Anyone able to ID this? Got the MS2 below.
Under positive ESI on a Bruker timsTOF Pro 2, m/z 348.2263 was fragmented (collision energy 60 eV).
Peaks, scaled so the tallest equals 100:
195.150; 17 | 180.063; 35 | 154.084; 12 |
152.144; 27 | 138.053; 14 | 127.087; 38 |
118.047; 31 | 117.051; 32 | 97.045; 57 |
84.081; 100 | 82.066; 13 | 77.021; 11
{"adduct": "[M+H]+", "neutral_mass": "347.2184", "fragments": "180.063 C7H9F3NO+; 127.087 C6H11N2O+; 117.051 C6H7F2+; 97.045 C6H6F+; 84.081 C5H10N+", "formula": "C17H28F3N3O", "groups": "tertiary amine, urea, piperidine, trifluoromethyl", "smiles": "O=C(NC1CCN(C2CCCC2)CC1)N1CCC(C(F)(F)F)CC1"}
